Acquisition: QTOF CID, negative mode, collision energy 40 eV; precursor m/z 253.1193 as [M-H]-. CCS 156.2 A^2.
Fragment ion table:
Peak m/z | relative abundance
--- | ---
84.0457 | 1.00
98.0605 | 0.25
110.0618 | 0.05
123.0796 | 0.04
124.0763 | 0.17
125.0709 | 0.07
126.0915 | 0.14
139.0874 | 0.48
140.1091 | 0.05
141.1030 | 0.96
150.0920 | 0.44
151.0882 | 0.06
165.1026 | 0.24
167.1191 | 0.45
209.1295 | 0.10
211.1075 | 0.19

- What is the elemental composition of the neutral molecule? C12H18N2O4
- Which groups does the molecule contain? carboxylic acid, amide, piperidine
- Identify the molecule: 2-(3-acetamidopiperidine-1-carbonyl)cyclopropane-1-carboxylic acid
- Elucidated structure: CC(=O)NC1CCCN(C(=O)C2CC2C(=O)O)C1
